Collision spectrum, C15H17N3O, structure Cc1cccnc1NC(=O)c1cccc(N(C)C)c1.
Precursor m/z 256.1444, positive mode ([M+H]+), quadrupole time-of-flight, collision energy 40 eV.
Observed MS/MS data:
Peak m/z  RA [%]  label
77.0386  11  C6H5+
79.0545  14  C6H7+
91.0545  10  C7H7+
92.0498  25  C6H6N+
93.0702  6
105.0576  17  C7H7N+
120.0812  100  C8H10N+
148.0764  25  C9H10NO+
Ion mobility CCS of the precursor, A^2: 160.8
